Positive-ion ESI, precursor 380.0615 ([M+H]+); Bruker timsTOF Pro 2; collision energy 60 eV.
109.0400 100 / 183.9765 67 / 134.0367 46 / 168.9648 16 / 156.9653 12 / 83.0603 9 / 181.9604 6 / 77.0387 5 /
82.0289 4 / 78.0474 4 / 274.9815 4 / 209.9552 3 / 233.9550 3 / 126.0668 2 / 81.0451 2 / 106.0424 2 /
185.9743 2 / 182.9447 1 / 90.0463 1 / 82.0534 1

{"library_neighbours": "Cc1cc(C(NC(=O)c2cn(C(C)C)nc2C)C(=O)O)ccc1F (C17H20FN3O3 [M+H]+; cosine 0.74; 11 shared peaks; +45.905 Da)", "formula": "C16H18BrN3O3", "diagnostic_ions": "77.0387 = phenyl", "smiles": "Cc1c(C(=O)NC(C(=O)O)c2ccccc2Br)cnn1C(C)C"}
